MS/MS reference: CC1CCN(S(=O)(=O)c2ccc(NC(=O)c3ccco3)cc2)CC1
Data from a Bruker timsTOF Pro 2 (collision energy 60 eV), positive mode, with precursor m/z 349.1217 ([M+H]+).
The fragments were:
65.0391; 214 (C5H5+) / 77.0389; 174 (C6H5+) / 84.0814; 50 (C5H10N+)
93.0338; 125 / 95.0130; 999 (C5H3O2+) / 98.0967; 198 (C6H12N+)
100.1120; 64 (C6H14N+) / 102.0459; 21 / 103.0546; 235
115.0543; 63 / 128.0494; 183 / 130.0652; 345
131.0489; 104 / 140.0494; 26 (C10H6N+) / 157.0536; 22
158.0600; 55 (C10H8NO+) / 186.0552; 126 (C11H8NO2+)
